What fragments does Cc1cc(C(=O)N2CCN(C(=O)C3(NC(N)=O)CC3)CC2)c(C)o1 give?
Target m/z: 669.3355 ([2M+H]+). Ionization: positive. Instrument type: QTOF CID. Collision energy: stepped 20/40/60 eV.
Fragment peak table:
335.172; 100
209.129; 51
123.045; 38
292.166; 12
127.051; 7
274.156; 5
99.056; 3
Collision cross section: 246.6
